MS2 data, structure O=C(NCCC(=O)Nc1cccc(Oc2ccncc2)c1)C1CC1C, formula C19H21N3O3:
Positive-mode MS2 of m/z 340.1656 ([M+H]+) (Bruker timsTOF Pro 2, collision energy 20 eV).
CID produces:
83.0493	19
112.0762	12
154.0868	74
187.0874	79
241.0973	6
258.1240	33
340.1658	100
